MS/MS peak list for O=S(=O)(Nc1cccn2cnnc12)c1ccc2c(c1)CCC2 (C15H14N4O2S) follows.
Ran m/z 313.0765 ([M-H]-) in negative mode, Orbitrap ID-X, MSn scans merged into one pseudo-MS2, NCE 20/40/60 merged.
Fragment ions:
313.076;100.0, 197.108;20.5, 181.033;39.2, 180.012;4.1, 133.066;11.1, 133.052;60.8, 132.057;24.8, 132.044;6.3, 131.050;4.4, 105.033;16.5, 93.020;4.3, 68.025;4.0, 63.962;19.9
